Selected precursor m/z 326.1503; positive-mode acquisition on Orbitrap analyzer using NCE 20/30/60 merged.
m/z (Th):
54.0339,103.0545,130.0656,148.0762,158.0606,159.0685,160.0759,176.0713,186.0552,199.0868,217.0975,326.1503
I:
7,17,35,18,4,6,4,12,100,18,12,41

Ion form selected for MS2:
[M+H]+
Mass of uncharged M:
325.1426
Which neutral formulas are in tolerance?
C10H21ClFN7O2 (+0.3 ppm), C18H19N3O3 (+1.2 ppm), C14H23F3NO2P (+3.6 ppm), C15H26ClF2NS (-3.8 ppm); 18 CHNOPSFCl formulas within 5 ppm
Molecular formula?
C18H19N3O3
Which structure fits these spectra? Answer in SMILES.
CCc1nocc1CN(C)C(=O)c1ccc2c(C)cc(=O)[nH]c2c1
